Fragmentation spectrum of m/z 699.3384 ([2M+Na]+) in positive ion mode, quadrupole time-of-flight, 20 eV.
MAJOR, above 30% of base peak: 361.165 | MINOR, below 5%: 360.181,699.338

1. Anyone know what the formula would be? C19H22N4O2
